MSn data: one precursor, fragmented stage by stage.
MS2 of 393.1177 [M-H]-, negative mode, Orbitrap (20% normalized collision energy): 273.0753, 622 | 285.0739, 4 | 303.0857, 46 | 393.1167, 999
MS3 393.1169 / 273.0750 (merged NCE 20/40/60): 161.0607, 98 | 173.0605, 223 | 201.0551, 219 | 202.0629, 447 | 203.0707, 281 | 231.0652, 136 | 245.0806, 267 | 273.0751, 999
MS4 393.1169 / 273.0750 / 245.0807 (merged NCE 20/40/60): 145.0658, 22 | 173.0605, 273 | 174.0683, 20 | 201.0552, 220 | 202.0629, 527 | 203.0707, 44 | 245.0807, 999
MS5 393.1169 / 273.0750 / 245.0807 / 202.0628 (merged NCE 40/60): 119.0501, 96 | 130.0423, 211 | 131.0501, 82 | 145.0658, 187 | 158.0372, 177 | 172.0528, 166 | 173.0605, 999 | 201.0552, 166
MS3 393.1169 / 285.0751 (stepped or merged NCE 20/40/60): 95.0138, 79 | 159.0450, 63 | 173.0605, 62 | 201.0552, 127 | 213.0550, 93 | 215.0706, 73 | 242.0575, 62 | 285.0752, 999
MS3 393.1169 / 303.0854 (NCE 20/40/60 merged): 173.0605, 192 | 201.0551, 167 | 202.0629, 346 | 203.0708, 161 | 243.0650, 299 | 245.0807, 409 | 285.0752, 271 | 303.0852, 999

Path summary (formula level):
C19H21O9-, minus C4H8O4 gives C15H13O5-, minus CO gives C14H13O4-, minus C2H3O gives C12H10O3-
C19H21O9-, minus C3H8O4 gives C16H13O5-
C19H21O9-, minus C3H6O3 gives C16H15O6-
FORMULA: C19H22O9
CLASS: Organooxygen compounds / Carbohydrates and carbohydrate conjugates
NP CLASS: Polyketides / Chromanes / Chromones
SMILES: CC(=O)Cc1cc(=O)c2c(C)cc(O)c(C3OC(CO)C(O)C(O)C3O)c2o1
NAME: Aloeresin B
REPORTED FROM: Aloe vera, Aloe ferox and 27 more
